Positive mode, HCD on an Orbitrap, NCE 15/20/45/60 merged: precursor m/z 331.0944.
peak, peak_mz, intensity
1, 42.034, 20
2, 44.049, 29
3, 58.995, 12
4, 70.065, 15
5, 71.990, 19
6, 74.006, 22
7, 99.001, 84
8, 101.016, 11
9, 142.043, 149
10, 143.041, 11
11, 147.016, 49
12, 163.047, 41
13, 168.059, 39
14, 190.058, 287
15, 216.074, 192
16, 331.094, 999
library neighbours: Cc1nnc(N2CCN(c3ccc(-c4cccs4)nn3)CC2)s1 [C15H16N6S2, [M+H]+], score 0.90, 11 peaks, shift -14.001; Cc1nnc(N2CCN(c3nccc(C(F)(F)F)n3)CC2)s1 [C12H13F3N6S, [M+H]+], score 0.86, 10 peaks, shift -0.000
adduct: [M+H]+
formula: C12H13F3N6S
fragments: 216.074 C9H9F3N3+; 190.058 C7H7F3N3+; 147.016 C5H2F3N2+; 142.043 C5H8N3S+; 99.001 C3H3N2S+
smiles: Cc1nnc(N2CCN(c3cc(C(F)(F)F)ncn3)CC2)s1
